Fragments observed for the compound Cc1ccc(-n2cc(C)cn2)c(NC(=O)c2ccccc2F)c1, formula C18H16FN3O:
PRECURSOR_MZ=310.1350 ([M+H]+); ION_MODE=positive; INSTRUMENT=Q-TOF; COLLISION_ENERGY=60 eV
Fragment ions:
strong (>30%): 95.029 123.024
medium (5-30%): 74.015 75.023
